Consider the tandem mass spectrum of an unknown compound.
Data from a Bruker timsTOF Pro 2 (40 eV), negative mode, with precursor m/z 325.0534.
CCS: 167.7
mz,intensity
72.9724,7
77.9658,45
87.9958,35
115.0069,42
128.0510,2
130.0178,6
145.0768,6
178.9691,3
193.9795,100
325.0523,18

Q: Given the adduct [M-H]-, what is the neutral mass? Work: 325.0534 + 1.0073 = 326.0607 Da.
Considering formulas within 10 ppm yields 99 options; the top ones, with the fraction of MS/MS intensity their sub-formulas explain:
C13H12ClF5N2 -0.7 ppm, 100%
C13H15ClN4O2S +0.8 ppm, 100%
C12H15N4O3PS +1.3 ppm, 100%
C8H10ClF3N8O -3.5 ppm, 100%
NOTE: C13H15ClN4O2S and C13H12ClF5N2 tie on coverage -> reporting C13H15ClN4O2S (+0.8 ppm, RDBE 8)
Product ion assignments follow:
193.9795 C4H5ClN3O2S-, loss of C9H9N
145.0768 C9H9N2-, loss of C4H5ClN2O2S
115.0069 C4H4ClN2-, loss of C9H10N2O2S
77.9658 NO2S-, loss of C13H14ClN3
Substructure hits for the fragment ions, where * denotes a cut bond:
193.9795 *NS(=O)(=O)c1c(Cl)cnn1C
145.0768 *NC1Cc2ccccc2C1N
115.0069 *c1c(Cl)cnn1C
77.9658 *NS(*)(=O)=O
These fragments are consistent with N-[(1R,2R)-1-amino-2,3-dihydro-1H-inden-2-yl]-4-chloro-1-methyl-1H-pyrazole-5-sulfonamide, C13H15ClN4O2S (Cn1ncc(Cl)c1S(=O)(=O)NC1Cc2ccccc2C1N).
